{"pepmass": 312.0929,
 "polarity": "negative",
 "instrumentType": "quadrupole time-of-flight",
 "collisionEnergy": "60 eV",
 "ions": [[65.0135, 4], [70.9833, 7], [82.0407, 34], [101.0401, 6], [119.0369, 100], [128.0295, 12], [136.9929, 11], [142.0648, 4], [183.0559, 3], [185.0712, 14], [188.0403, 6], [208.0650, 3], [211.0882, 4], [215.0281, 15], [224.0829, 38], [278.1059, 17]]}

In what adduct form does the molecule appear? [M-H]-. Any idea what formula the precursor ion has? C15H14N5OS-. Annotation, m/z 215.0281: C11H7N2OS-. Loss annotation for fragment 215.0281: C4H7N3. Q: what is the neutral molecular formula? C15H15N5OS. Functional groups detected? thioether; benzene ring; pyrimidine. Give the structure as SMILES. Cc1c(-c2ccccc2)[nH]c(SCc2ncnn2C)nc1=O.
